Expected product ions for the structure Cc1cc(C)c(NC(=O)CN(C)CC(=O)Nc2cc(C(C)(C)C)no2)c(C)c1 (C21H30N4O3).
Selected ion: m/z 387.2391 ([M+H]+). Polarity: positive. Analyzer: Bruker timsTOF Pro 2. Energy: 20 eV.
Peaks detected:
large at m/z 224.140 / 219.150.
medium at m/z 387.240 / 168.078.
small at m/z 331.177 / 148.113 / 141.103.
Collision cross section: 205.4
